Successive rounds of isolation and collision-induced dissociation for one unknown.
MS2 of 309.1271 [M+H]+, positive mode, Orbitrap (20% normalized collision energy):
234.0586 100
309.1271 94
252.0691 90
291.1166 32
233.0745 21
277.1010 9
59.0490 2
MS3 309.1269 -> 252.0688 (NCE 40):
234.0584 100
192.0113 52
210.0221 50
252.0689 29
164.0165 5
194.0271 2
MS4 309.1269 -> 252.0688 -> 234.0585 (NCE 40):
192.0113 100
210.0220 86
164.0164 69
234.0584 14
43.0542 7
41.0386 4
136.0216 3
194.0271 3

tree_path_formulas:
C15H21N2O3S+ -(C3H7N)-> C12H14NO3S+ -(H2O)-> C12H12NO2S+
Formula	C15H20N2O3S
Smiles	CCCn1ccc2sc(C)c(C(=O)NCCOC)c2c1=O
Name	N-(2-METHOXYETHYL)-2-METHYL-4-OXO-5-PROPYL-4H,5H-THIENO[3,2-C]PYRIDINE-3-CARBOXAMIDE
